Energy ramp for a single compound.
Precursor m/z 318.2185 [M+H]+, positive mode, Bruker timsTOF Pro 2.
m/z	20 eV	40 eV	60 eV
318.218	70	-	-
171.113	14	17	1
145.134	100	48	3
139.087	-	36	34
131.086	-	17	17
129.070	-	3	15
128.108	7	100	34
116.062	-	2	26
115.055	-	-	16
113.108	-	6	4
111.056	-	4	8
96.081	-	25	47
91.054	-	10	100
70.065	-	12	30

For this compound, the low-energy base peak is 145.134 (C7H17N2O+) and the high-energy base peak is 91.054 (C7H7+).
Best-fit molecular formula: C18H27N3O2
Which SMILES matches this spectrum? c1cccc(C2CC(NC(=O)NC3CCN(CCOC)C3)C2)c1
